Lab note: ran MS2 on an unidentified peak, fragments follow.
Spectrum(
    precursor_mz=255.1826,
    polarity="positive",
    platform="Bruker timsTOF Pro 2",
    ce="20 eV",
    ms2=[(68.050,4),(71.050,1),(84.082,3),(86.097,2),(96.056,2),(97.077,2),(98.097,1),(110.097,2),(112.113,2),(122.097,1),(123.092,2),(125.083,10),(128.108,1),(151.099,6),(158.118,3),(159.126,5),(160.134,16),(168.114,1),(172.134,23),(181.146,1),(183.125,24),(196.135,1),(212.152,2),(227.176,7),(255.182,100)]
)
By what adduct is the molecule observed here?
[M+H]+
Neutral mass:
254.1743
Determine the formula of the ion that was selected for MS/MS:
C12H23N4O2+
Annotated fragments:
183.125 C8H15N4O+; 172.134 C9H18NO2+; 160.134 C8H18NO2+; 151.099 C7H11N4+; 125.083 C5H9N4+; 68.050 C4H6N+
Which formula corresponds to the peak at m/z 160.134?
C8H18NO2+
Best-fit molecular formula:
C12H22N4O2
In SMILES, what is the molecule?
COCC1CN(Cc2cn(C)nn2)CC(C)(C)O1
Compound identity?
6-(methoxymethyl)-2,2-dimethyl-4-[(1-methyl-1H-1,2,3-triazol-4-yl)methyl]morpholine
